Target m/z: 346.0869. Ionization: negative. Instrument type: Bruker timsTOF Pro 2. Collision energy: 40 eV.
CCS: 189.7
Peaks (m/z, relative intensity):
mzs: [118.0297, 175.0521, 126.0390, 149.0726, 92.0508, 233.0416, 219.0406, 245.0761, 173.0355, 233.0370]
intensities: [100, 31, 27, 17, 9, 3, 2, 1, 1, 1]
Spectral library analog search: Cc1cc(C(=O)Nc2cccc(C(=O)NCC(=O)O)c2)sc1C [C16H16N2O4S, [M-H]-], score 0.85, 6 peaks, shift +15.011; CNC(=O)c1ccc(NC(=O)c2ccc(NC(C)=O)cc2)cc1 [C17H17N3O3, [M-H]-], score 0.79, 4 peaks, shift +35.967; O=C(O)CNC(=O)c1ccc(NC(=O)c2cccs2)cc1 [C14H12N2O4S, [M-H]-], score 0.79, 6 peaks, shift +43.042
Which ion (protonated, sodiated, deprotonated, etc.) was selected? [M-H]-
exact_mass_neutral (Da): 347.0940
What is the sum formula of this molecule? C16H17N3O4S
What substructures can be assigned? carboxylic acid; amide; benzene ring; thiazole
Write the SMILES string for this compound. CC(C)c1ncc(C(=O)Nc2ccc(C(=O)NCC(=O)O)cc2)s1
Which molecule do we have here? 2-({4-[2-(propan-2-yl)-1,3-thiazole-5-amido]phenyl}formamido)acetic acid
